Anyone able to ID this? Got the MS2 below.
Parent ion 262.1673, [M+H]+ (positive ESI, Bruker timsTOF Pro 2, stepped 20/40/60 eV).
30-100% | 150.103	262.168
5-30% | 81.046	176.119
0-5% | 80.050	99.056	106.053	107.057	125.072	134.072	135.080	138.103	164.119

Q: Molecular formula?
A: C13H19N5O
Q: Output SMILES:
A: CC(C)c1nccc(N2CC(N3CCNC3=O)C2)n1
Q: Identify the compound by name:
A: 1-{1-[2-(propan-2-yl)pyrimidin-4-yl]azetidin-3-yl}imidazolidin-2-one
